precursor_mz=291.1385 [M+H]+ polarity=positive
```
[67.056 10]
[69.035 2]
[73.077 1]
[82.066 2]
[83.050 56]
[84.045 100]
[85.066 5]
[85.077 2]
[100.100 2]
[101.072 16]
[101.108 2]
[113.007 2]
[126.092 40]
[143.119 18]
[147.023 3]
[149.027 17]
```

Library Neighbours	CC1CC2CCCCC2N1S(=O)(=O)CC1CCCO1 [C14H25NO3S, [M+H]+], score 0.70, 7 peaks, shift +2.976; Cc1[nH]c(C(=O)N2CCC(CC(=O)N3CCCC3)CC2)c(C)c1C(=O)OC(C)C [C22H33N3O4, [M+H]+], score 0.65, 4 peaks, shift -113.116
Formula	C12H22N2O4S
Fragments	149.027 C5H9O3S+, 143.119 C7H15N2O+, 126.092 C7H12NO+, 84.045 C4H6NO+, 83.050 C5H7O+
Smiles	CC(C)N1CC(NS(=O)(=O)CC2CCOC2)CC1=O
Name	N-[5-oxo-1-(propan-2-yl)pyrrolidin-3-yl]-1-(oxolan-3-yl)methanesulfonamide
Instrument	Bruker timsTOF Pro 2
Collision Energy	40 eV
